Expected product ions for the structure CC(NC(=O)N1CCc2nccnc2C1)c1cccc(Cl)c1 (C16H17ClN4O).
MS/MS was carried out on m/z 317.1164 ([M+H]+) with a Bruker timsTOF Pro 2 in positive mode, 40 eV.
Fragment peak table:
|idx|peak_mz|RA|
|:-:|:-:|:-:|
|1|77.040|7|
|2|78.035|2|
|3|92.050|3|
|4|93.045|3|
|5|103.055|60|
|6|107.061|10|
|7|119.061|56|
|8|134.072|20|
|9|136.087|9|
|10|139.031|100|
|11|162.067|79|
CCS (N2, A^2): 176.5
